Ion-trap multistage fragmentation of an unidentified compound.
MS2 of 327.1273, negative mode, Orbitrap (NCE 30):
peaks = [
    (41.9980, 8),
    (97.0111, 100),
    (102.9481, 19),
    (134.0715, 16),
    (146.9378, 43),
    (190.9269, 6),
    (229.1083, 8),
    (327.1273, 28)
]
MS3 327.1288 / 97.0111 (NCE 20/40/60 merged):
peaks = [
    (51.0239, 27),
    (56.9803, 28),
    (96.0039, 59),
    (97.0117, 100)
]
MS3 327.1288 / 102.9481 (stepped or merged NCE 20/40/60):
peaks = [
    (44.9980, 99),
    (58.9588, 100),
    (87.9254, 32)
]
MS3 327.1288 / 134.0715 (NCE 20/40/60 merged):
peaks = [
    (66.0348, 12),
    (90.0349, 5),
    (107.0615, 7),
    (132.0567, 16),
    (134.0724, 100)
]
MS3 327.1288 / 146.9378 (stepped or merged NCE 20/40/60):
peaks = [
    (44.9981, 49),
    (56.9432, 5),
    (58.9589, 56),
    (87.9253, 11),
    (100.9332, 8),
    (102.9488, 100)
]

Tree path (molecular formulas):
C17H19N4OS-, minus C12H14N4O gives C5H5S-
C17H19N4OS-, minus C10H11NOS gives C7H8N3-
- Fragmented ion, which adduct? [M-H]-
- Neutral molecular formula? C17H20N4OS
- What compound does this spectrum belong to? N-(1-{5H,6H,7H-CYCLOPENTA[D]PYRIMIDIN-4-YL}PYRROLIDIN-3-YL)-5-METHYLTHIOPHENE-2-CARBOXAMIDE
- Tentative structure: Cc1ccc(C(=O)NC2CCN(c3ncnc4c3CCC4)C2)s1
